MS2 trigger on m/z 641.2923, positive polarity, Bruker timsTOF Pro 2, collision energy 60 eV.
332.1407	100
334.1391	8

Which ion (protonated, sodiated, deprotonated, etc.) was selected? [2M+Na]+
Anyone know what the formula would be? C15H23N3O2S
